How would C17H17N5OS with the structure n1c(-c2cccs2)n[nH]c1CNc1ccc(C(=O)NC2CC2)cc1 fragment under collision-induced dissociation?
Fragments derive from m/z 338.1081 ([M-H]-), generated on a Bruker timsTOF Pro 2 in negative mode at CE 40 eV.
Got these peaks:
338.108   65 = C17H16N5OS- / 254.063   86 / 175.087   1000 = C10H11N2O- / 163.021   149 / 150.014   104 = C6H4N3S- / 147.056   35 = C8H7N2O- / 117.047   38 = C7H5N2- / 92.050   819 = C6H6N-
